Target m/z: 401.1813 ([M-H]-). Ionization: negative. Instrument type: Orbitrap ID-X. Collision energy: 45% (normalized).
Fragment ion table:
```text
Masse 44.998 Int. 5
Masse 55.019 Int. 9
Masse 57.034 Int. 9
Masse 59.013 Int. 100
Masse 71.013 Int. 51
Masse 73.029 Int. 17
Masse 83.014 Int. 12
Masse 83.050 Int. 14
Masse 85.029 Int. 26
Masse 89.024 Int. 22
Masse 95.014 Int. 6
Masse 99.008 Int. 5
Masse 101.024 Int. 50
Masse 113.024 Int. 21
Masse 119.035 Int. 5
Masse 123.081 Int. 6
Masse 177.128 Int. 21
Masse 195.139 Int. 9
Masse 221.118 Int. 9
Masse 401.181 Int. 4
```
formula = C19H30O9
class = Fatty Acyls / Fatty acyl glycosides
smiles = C1(O)C(O)C(CO)OC(OC(C)CCC2C(C(=O)O)=CC(=O)CC2(C)C)C1O
reported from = Ornithogalum umbellatum
